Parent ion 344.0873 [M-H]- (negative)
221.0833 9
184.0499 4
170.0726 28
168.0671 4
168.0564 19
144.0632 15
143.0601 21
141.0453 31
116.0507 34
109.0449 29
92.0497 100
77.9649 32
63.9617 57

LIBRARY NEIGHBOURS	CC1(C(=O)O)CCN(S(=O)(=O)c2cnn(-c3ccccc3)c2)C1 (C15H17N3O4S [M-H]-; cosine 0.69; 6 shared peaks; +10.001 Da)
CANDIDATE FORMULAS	C17H16FN3O2S (-0.4 ppm), C20H15N3OS (+2.9 ppm), C8H16F5N3O6 (-3.9 ppm); 84 CHNOPSFCl formulas within 10 ppm
FORMULA	C17H16FN3O2S
FRAGMENTS	170.0726 C10H8N3-; 143.0601 C9H7N2-; 141.0453 C9H5N2-; 77.9649 NO2S-; 63.9617 O2S-
GROUPS	sulfonamide; benzene ring; imidazole; aryl fluoride
SMILES	c1ccc(-n2ccnc2)c(CNS(=O)(=O)Cc2ccccc2F)c1
NAME	1-(2-fluorophenyl)-N-{[2-(1H-imidazol-1-yl)phenyl]methyl}methanesulfonamide
INSTRUMENT	Bruker timsTOF Pro 2
COLLISION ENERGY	60 eV
CCS	184.0
